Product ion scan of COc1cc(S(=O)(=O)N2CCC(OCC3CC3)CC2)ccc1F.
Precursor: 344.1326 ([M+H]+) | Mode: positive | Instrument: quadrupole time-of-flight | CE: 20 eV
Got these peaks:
mz:344.134 ab:999 "C16H23FNO4S+", mz:272.076 ab:493 "C12H15FNO3S+", mz:218.029 ab:361 "C8H9FNO3S+", mz:189.003 ab:172 "C7H6FO3S+", mz:84.082 ab:55 "C5H10N+", mz:154.123 ab:42 "C9H16NO+", mz:125.041 ab:34 "C7H6FO+", mz:290.086 ab:31 "C12H17FNO4S+", mz:82.066 ab:22 "C5H8N+", mz:114.092 ab:20 "C6H12NO+", mz:85.089 ab:20 "C5H11N+"
Ion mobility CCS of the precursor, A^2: 178.2
